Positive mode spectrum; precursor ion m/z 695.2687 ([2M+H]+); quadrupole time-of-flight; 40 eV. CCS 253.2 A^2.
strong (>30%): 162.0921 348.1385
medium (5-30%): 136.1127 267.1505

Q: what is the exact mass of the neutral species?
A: 347.1304
Q: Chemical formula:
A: C17H21N3O3S
Q: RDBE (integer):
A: 9
Q: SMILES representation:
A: Cc1cc(C(=O)Nc2ccc(CS(N)(=O)=O)cc2)c(C)n1C1CC1
